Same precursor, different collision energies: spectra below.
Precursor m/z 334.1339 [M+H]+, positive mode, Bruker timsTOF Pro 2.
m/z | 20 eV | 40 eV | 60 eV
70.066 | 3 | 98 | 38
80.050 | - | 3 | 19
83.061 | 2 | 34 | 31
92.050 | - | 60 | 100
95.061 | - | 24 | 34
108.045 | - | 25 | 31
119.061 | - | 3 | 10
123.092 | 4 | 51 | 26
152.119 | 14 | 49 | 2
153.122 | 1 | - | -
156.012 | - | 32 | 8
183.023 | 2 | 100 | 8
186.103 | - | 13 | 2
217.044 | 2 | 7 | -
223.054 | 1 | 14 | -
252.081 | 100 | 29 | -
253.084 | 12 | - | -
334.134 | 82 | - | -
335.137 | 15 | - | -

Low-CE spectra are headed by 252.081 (C11H14N3O2S+); high-CE spectra are headed by 92.050 (C6H6N+).
1. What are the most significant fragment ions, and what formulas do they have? 252.081 C11H14N3O2S+, 223.054 C10H11N2O2S+, 186.103 C11H12N3+, 156.012 C6H6NO2S+, 152.119 C8H14N3+, 123.092 C7H11N2+, 95.061 C5H7N2+, 92.050 C6H6N+
2. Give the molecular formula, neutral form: C15H19N5O2S
3. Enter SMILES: Cc1cnn(CC(C)NCC2=Nc3ccccc3S(=O)(=O)N2)c1
